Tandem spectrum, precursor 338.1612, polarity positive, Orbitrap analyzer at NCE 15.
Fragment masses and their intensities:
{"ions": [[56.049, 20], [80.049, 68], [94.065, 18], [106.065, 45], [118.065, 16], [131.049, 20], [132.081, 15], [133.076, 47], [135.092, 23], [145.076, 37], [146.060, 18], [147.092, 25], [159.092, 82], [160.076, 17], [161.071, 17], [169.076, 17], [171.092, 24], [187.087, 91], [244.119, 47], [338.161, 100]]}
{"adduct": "[M+H]+", "formula": "C18H19N5O2", "smiles": "c1c(COc2ccccc2)nnn1C1CN(C(=O)Cn2cccc2)C1", "name": "1-(3-(4-(phenoxymethyl)-1H-1,2,3-triazol-1-yl)azetidin-1-yl)-2-(1H-pyrrol-1-yl)ethanone"}
